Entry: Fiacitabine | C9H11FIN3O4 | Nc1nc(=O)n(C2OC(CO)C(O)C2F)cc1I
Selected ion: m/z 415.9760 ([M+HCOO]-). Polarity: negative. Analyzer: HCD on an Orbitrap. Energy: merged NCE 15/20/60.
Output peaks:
over 30%: 126.9046 369.9688. 5 to 30%: 41.9982 44.9978 326.9634. up to 5%: 199.0519 236.9324 306.9572.
